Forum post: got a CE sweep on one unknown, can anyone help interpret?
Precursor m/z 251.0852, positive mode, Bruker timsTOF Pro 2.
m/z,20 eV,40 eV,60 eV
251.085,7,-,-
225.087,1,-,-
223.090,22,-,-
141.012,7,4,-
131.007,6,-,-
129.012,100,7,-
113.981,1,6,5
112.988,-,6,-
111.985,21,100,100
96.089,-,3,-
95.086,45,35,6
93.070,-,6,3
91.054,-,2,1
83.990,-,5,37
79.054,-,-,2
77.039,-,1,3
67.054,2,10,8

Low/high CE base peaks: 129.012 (C4H5N2OS+) / 111.985 (C4H2NOS+).
{"adduct": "[M+H-CH3OH]+", "formula": "C13H18N2O3S", "smiles": "COC(=O)C1(CNC(=O)c2cscn2)CCCCC1"}
